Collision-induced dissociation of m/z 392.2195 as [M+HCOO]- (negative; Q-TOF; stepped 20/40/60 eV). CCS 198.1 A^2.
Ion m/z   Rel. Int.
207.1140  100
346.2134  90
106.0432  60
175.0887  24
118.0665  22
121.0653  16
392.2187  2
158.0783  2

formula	C19H29N3O3
smiles	COc1ccccc1CCNC(=O)CNC(=O)NC1CCC(C)CC1
